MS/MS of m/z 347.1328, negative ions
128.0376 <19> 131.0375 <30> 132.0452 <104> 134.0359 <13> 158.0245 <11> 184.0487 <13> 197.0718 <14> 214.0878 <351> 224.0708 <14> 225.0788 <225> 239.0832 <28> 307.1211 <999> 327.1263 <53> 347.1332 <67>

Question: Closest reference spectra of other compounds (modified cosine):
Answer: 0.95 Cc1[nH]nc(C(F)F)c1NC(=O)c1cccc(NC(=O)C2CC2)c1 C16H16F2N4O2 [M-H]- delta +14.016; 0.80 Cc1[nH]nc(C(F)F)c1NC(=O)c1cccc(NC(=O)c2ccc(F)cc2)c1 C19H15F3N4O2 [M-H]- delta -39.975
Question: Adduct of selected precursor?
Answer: [M-H]-
Question: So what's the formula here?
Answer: C17H18F2N4O2
Question: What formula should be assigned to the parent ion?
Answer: C17H17F2N4O2-
Question: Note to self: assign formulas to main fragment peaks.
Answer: 327.1263 C17H16FN4O2-, 307.1211 C17H15N4O2-, 132.0452 C8H6NO-
Question: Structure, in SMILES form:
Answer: Cc1[nH]nc(C(F)F)c1NC(=O)c1cccc(NC(=O)C2CC2C)c1
Question: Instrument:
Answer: Bruker timsTOF Pro 2
Question: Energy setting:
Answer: 20/40/60 eV combined
Question: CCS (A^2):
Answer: 185.0
